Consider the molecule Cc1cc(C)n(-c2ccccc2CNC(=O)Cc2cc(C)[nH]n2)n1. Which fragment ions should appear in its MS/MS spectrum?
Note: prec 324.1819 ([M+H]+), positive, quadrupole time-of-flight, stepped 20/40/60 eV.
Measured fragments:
  peak_mz    Height assignment
   95.061        18   C5H7N2+
  115.055         5
  117.064         5
  123.056        14  C6H7N2O+
  129.059         3    C9H7N+
  130.065         3    C9H8N+
  141.070         3
  143.074         9
  144.081         9
  167.073         6   C12H9N+
  168.080         5  C12H10N+
  169.077         7  C11H9N2+
  170.084        10 C11H10N2+
  185.108       100 C12H13N2+
  202.135        26 C12H16N3+
  324.183        48 C18H22N5O+
Collision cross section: 179.8
